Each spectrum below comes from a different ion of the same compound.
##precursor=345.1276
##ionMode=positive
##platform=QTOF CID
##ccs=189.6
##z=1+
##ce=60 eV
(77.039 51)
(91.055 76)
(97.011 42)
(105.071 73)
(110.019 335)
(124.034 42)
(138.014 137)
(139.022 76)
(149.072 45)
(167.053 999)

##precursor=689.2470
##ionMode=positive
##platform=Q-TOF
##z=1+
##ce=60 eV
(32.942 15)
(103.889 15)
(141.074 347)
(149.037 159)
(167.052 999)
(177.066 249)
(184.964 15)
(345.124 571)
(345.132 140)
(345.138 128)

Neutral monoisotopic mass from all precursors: 344.1203 from 345.1276 as [M+H]+, 344.1199 from 689.2470 as [2M+H]+.
Based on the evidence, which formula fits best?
C18H20N2O3S
Annotate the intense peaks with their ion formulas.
from the [2M+H]+ precursor, 177.066 C9H9N2O2+; 167.052 C9H11OS+; 141.074 C8H13S+
SMILES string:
CCCc1cc(C(=O)Nc2ccc3c(c2)NC(=O)C(C)O3)sc1C
Identify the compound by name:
5-methyl-N-(2-methyl-3-oxo-3,4-dihydro-2H-1,4-benzoxazin-6-yl)-4-propylthiophene-2-carboxamide
